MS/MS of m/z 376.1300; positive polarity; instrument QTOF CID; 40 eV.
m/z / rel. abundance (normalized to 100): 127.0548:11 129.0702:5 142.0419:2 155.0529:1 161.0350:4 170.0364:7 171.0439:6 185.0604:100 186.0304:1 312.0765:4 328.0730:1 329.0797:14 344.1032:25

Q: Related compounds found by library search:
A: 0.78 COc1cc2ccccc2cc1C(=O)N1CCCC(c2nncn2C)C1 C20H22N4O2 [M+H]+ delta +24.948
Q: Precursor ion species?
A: [M+H]+
Q: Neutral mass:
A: 375.1219
Q: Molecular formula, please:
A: C21H17N3O4
Q: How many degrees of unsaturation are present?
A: 15
Q: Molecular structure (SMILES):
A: COC(=O)c1n[nH]c2ccc(NC(=O)c3cc4ccccc4cc3OC)cc12
